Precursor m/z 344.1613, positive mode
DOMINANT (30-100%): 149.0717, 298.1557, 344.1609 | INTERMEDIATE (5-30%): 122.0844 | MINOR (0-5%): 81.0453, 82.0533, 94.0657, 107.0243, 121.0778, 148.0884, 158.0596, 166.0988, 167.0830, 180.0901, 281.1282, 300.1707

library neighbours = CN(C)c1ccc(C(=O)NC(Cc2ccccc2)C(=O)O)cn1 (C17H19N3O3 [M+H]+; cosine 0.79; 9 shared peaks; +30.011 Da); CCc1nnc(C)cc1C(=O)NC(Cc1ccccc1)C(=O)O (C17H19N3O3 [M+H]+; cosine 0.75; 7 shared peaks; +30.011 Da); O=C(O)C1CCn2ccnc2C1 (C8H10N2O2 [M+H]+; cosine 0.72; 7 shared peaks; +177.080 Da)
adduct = [M+H]+
formula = C18H21N3O4
fragments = 298.1557 C17H20N3O2+, 149.0717 C8H9N2O+, 122.0844 C7H10N2+
neutral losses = CH2O2 (formic acid (or H2O + CO)) to 298.1557
smiles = COc1cccc(CC(NC(=O)c2cnc3n2CCCC3)C(=O)O)c1
instrument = Bruker timsTOF Pro 2
collision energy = 20/40/60 eV combined
ccs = 183.1
